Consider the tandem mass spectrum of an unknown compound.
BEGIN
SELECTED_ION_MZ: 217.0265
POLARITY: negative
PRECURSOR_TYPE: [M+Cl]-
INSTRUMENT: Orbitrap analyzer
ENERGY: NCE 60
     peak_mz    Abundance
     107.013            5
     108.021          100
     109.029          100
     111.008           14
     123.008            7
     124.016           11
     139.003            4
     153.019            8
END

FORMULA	C9H10O4
SMILES	CCOC(=O)c1ccc(O)c(O)c1
NAME	Ethyl 3,4-dihydroxybenzoate
